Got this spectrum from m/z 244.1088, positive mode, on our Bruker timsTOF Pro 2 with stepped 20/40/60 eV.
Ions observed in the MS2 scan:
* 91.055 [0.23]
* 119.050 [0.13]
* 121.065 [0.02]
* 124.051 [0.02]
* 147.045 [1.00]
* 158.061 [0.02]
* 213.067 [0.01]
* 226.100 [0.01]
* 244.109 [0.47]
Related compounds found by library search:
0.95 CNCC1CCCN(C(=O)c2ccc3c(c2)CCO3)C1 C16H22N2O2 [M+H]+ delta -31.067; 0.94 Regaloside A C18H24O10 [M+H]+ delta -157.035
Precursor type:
[M+H]+
Candidate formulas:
C7H19Cl2N5 (-0.9 ppm), C13H13N3O2 (+3.1 ppm), C10H17ClF3N (+5.6 ppm); 14 CHNOPSFCl formulas within 10 ppm
Anyone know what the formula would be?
C13H13N3O2
Q: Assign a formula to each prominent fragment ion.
147.045 C9H7O2+; 119.050 C8H7O+; 91.055 C7H7+
Detected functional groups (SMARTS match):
amide; benzene ring; pyrazole
Which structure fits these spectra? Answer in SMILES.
Cn1cc(NC(=O)c2ccc3c(c2)CCO3)cn1
